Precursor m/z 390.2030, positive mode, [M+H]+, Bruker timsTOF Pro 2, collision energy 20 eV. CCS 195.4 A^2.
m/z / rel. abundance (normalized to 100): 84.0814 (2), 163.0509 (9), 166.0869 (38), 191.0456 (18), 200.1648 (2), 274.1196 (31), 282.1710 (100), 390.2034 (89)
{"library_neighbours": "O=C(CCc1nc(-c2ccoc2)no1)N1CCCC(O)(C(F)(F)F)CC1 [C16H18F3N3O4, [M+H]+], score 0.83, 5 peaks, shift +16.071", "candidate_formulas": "C20H27N3O5 (+1.7 ppm), C10H28FN9O4S (-3.0 ppm), C15H25F2N7O3 (-7.6 ppm), C13H32N3O8P (+7.8 ppm), C23H29F2NS (-8.1 ppm); 74 CHNOPSFCl formulas within 10 ppm", "formula": "C20H27N3O5", "fragments": "274.1196 C14H16N3O3+; 191.0456 C9H7N2O3+; 166.0869 C9H12NO2+; 163.0509 C8H7N2O2+", "rdbe": "9", "smiles": "C1CC(OCC2CCCCO2)CCN1C(=O)CCc1nc(-c2ccco2)no1"}
